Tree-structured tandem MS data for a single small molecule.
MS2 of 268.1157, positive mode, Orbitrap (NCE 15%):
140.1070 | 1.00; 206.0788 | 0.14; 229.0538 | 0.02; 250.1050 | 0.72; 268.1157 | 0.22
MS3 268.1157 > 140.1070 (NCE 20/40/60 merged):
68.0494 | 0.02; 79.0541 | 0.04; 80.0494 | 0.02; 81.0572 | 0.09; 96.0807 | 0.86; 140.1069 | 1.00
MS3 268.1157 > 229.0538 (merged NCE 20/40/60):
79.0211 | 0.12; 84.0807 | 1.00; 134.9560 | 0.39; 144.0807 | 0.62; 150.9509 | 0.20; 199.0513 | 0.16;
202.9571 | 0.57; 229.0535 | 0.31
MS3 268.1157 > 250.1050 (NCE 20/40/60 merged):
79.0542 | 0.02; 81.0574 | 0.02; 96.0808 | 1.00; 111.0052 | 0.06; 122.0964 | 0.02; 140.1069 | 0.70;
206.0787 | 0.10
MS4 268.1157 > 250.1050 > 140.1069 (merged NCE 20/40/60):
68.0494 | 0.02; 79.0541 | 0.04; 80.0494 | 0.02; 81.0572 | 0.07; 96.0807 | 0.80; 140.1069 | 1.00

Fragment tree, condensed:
C11H17F3NO3+ -(C3H3F3O2)-> C8H14NO+
C11H17F3NO3+ -(CH8F)-> C10H9F2NO3+
C11H17F3NO3+ -(H2O)-> C11H15F3NO2+ -(C3HF3O)-> C8H14NO+
adduct	[M+H]+
formula	C11H16F3NO3
smiles	O=C(O)CCC1CCCN(C(=O)CC(F)(F)F)C1
